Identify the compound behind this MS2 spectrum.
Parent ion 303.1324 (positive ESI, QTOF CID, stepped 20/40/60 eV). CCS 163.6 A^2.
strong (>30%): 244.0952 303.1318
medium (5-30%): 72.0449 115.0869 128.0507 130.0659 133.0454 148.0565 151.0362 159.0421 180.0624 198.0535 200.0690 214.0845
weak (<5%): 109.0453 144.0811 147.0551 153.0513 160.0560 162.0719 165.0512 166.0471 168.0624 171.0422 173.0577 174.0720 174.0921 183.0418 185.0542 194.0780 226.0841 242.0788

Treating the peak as [M+H]+ leaves a neutral of 303.1324 - 1.0073 = 302.1251 Da.
Elemental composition C14H17F3N2O2 (+3.0 ppm, RDBE 6), picked from 38 formulas within 10 ppm.
Major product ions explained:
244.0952 C12H13F3NO+, loss of C2H5NO
214.0845 C11H11F3N+, loss of C3H7NO2
200.0690 C10H9F3N+, loss of C4H9NO2
198.0535 C10H7F3N+, loss of C4H11NO2
115.0869 C5H11N2O+, loss of C9H7F3O
Hence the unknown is N1(CC(=O)NC)CCOC(c2ccccc2C(F)(F)F)C1, corresponding to C14H17F3N2O2.
